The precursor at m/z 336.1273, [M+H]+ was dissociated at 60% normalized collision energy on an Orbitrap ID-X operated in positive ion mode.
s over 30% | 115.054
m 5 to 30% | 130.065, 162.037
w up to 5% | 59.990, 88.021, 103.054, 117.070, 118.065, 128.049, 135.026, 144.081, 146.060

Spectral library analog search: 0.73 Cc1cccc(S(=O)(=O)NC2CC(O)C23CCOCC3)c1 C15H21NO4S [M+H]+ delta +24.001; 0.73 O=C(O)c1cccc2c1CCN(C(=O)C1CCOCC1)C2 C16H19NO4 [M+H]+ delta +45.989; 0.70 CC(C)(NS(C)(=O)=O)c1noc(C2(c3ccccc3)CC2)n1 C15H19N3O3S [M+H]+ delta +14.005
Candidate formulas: C17H19ClFN3O (-0.1 ppm), C18H17N5S (-1.3 ppm), C20H18ClN3 (+3.3 ppm); 26 CHNOPSFCl formulas within 5 ppm
From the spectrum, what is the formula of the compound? C18H17N5S
Which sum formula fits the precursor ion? C18H18N5S+
Fragment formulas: 130.065 C9H8N+; 115.054 C9H7+; 103.054 C8H7+
Which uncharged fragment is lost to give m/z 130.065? C9H10N4S
Structural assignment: C(#Cc1ccccc1)CNCCSc1nnnn1-c1ccccc1
